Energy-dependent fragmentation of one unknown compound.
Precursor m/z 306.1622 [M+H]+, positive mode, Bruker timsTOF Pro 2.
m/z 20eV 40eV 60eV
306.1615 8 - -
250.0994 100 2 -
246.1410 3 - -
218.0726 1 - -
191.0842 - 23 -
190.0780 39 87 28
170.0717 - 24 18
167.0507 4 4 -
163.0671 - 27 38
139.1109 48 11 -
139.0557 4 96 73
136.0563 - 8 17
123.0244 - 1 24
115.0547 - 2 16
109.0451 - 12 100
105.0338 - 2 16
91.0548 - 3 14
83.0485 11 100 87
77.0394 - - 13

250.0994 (C12H13FN3O2+) is most intense at low collision energy but is overtaken by 109.0451 (C7H6F+) at high collision energy.
1. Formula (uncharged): C16H20FN3O2
2. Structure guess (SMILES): COC(=O)C(Nc1cnn(C(C)(C)C)c1)c1ccccc1F
